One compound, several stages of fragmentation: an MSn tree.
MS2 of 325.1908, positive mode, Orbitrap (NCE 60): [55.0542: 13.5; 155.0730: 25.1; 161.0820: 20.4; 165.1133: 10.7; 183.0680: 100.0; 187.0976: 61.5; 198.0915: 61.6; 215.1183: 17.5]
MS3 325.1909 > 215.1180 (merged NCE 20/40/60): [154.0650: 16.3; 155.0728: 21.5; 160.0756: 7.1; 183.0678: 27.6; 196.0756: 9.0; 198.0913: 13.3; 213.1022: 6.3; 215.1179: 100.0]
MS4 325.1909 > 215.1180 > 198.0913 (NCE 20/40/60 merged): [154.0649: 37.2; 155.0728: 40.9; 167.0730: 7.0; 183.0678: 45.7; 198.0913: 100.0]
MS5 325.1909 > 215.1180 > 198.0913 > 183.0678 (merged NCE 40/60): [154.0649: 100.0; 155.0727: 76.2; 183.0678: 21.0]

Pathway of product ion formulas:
C20H25N2O2+ -(C7H10O)-> C13H15N2O+ -(H3N)-> C13H12NO+ -(CH3)-> C12H9NO+
Question: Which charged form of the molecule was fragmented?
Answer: [M+H]+
Question: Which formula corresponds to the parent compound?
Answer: C20H24N2O2
Question: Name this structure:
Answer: 2-CYCLOPENTYL-N-{[2-(4-METHOXYPHENYL)PYRIDIN-3-YL]METHYL}ACETAMIDE
Question: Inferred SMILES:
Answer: COc1ccc(-c2ncccc2CNC(=O)CC2CCCC2)cc1
